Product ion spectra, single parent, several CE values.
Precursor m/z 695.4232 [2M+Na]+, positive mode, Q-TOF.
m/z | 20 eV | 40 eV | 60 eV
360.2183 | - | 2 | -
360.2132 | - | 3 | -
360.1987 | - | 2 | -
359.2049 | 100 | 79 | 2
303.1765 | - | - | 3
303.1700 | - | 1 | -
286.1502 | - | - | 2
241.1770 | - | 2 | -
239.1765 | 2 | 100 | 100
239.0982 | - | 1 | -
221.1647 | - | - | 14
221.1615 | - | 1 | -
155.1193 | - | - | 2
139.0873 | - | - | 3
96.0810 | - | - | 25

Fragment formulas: 359.2049 C17H28N4NaO3+, 221.1647 C13H21N2O+, 96.0810 C6H10N+. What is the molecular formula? C17H28N4O3. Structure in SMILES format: CCc1nc(CN2CCCC(NC(=O)CC3(O)CCCC3)C2)no1.
